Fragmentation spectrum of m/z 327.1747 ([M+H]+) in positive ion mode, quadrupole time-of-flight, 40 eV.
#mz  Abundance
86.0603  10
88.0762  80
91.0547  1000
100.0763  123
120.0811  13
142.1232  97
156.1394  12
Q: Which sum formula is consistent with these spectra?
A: C16H26N2O3S
Q: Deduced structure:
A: CC(C)C(CNS(=O)(=O)Cc1ccccc1)N1CCOCC1
